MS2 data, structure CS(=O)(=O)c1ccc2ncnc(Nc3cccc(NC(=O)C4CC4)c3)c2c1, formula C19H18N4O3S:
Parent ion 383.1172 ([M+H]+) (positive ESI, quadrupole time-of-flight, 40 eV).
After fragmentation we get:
mz,intensity,formula
219.079,35,
235.099,252,C14H11N4+
236.105,260,
260.118,24,
262.085,36,
263.093,81,C15H11N4O+
275.129,63,C17H15N4+
298.064,30,C15H12N3O2S+
303.125,159,C18H15N4O+
315.092,999,C15H15N4O2S+
341.071,29,C16H13N4O3S+
355.124,25,C18H19N4O2S+
365.107,51,C19H17N4O2S+
383.119,283,C19H19N4O3S+
Collision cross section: 201.1
